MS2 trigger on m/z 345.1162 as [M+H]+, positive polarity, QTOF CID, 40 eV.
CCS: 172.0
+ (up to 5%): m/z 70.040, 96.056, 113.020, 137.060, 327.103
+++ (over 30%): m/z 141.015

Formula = C17H14F2N4O2
Fragments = 141.015 C7H3F2O+; 113.020 C6H3F2+
Groups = amide; benzene ring; aryl fluoride
Smiles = O=C(Nc1cccc(OCCn2cncn2)c1)c1ccc(F)cc1F
